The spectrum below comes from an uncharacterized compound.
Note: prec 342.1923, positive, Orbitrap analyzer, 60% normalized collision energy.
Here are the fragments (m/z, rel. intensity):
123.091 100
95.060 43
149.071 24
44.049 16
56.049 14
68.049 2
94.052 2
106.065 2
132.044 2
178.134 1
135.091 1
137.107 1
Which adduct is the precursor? [M+H]+. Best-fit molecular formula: C18H23N5O2. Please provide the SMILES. CCn1cnc2c1CCN(C(C)C(=O)Nc1ccc(C(N)=O)cc1)C2.
